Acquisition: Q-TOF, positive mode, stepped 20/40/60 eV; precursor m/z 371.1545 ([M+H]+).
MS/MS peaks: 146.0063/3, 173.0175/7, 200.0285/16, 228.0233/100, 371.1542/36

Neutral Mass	370.1463
Precursor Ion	C19H23N4O2S+
Fragments	228.0233 C11H6N3OS+, 200.0285 C10H6N3S+
Formula	C19H22N4O2S
Rdbe	11
Groups	amide, alcohol, pyrrolidine, thiophene, pyrazole, pyrimidine
Smiles	CCCC1(CO)CCN(C(=O)c2cnn3c(-c4cccs4)ccnc23)C1
